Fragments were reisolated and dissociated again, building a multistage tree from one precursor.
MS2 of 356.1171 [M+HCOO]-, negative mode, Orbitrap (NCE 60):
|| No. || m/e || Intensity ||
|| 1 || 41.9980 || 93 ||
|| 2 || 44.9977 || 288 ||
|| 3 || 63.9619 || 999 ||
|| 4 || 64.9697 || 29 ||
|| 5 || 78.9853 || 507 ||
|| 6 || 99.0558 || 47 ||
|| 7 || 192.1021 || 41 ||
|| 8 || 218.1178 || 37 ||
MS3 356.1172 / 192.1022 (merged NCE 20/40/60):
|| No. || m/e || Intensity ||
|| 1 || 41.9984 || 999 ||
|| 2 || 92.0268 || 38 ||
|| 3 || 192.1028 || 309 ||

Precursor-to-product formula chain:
C16H22NO6S-, minus C5H8O4S gives C11H14NO2-
Q: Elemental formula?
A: C15H21NO4S
Q: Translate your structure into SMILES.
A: c1cc(OCCCC)ccc1C(=O)NC1CCS(=O)(=O)C1
